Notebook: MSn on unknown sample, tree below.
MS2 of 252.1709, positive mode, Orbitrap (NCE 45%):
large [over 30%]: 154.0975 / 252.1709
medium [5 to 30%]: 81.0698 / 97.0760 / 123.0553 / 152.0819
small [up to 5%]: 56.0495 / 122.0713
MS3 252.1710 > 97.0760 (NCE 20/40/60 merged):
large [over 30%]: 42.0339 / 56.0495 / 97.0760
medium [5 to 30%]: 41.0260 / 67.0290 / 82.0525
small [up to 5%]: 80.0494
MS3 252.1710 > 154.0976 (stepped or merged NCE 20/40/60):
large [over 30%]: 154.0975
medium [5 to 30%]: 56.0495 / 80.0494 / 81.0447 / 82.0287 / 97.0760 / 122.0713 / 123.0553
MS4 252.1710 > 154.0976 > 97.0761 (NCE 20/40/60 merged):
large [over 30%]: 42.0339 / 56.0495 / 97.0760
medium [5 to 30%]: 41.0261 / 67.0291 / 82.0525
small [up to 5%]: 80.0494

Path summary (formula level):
C13H22N3O2+ -(C8H13NO2)-> C5H9N2+
C13H22N3O2+ -(C6H10O)-> C7H12N3O+ -(C2H3NO)-> C5H9N2+
- Selected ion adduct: [M+H]+
- Elemental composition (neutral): C13H21N3O2
- Structure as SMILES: C1CCCC1(O)CN(C)c1cc(C)nc(OC)n1
